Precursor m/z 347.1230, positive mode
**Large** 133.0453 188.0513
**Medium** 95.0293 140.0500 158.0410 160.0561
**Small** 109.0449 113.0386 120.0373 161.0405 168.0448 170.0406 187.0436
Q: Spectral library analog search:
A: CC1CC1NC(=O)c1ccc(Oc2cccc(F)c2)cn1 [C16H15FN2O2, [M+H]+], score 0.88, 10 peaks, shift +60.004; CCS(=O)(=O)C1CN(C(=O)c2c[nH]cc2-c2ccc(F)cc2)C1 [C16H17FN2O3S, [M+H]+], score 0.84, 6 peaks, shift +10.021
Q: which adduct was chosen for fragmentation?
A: [M+H]+
Q: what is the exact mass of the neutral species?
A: 346.1151
Q: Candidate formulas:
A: C18H19FN2O2S (+1.7 ppm), C11H27N2O4PS2 (+2.1 ppm), C20H17F3O2 (-6.8 ppm), C11H24FN2O5PS (+8.6 ppm), C22H19O2P (+10.0 ppm); 90 CHNOPSFCl formulas within 10 ppm
Q: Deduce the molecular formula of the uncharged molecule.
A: C18H19FN2O2S
Q: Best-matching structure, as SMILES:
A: CSC1CCN(C(=O)c2ccc(Oc3cccc(F)c3)cn2)CC1
Q: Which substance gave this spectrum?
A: 5-(3-fluorophenoxy)-2-[4-(methylsulfanyl)piperidine-1-carbonyl]pyridine
Q: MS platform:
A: Bruker timsTOF Pro 2
Q: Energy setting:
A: 60 eV
Q: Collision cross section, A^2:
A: 185.4
